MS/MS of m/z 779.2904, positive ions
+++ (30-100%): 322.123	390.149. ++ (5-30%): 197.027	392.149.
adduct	[2M+H]+
formula	C19H23N3O4S
groups	amide, sulfone, benzene ring, piperidine
smiles	CCS(=O)(=O)c1cccc(C(=O)N2CCCC(c3noc(C4CC4)n3)C2)c1
instrument	Bruker timsTOF Pro 2
collision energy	20/40/60 eV combined
ccs	268.4
